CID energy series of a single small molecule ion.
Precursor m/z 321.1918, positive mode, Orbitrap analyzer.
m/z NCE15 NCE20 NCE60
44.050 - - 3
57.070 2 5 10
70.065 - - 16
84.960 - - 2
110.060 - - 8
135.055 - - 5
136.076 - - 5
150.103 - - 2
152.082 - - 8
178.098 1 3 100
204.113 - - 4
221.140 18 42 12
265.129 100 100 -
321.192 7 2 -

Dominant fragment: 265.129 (C12H17N4O3+) at low energy, 178.098 (C9H12N3O+) at high energy.
1. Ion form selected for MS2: [M+H]+
2. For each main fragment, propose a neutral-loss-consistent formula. 265.129 C12H17N4O3+; 221.140 C11H17N4O+; 178.098 C9H12N3O+; 70.065 C4H8N+
3. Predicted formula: C16H24N4O3
4. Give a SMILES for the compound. c1c(C2CC2)nc(N2CCN(C(=O)OC(C)(C)C)CC2)[nH]c1=O
